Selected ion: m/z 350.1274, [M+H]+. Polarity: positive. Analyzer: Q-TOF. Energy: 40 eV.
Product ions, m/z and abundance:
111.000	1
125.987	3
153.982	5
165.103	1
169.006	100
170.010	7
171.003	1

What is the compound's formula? C17H20ClN3O3. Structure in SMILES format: COc1cccc(Cl)c1C(=O)NC1CCC(Cc2nnc(C)o2)C1. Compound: 2-chloro-6-methoxy-N-[(1S,3R)-3-[(5-methyl-1,3,4-oxadiazol-2-yl)methyl]cyclopentyl]benzamide.
